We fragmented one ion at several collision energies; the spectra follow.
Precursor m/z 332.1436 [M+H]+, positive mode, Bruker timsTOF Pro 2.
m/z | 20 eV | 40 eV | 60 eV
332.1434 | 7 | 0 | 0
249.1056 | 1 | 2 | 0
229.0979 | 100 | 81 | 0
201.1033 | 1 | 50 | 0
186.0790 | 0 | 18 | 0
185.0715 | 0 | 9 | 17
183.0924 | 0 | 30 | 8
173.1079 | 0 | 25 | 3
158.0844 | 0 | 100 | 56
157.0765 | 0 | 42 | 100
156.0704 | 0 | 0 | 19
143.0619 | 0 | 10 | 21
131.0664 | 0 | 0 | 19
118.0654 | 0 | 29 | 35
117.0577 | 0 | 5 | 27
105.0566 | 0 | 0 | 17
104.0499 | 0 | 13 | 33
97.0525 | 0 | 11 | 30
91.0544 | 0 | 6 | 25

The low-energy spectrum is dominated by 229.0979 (C13H13N2O2+), the high-energy spectrum by 157.0765 (C10H9N2+).
Which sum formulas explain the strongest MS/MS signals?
229.0979 C13H13N2O2+; 201.1033 C12H13N2O+; 186.0790 C11H10N2O+; 185.0715 C11H9N2O+; 183.0924 C12H11N2+; 173.1079 C11H13N2+; 158.0844 C10H10N2+; 157.0765 C10H9N2+
Which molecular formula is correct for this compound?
C17H21N3O2S
Report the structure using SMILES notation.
Cc1cc(CNc2cccc(C(=O)N3CCSCC3)c2C)no1
